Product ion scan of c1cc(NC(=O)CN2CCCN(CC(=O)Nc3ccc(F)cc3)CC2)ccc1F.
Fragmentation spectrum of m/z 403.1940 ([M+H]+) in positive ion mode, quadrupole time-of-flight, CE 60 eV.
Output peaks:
70.065:15[C4H8N+] 72.044:17[C3H6NO+] 80.049:7[C5H6N+] 82.065:30[C5H8N+] 83.061:11[C4H7N2+] 84.081:14[C5H10N+] 85.076:6[C4H9N2+] 94.065:5[C6H8N+] 96.081:12[C6H10N+] 97.076:11[C5H9N2+] 98.060:20[C5H8NO+] 111.092:10[C6H11N2+] 112.100:58[C6H12N2+] 122.041:5 124.056:100[C7H7FN+] 125.108:15[C7H13N2+] 138.071:12 150.035:9[C8H5FNO+] 150.071:7 221.108:9[C12H14FN2O+]
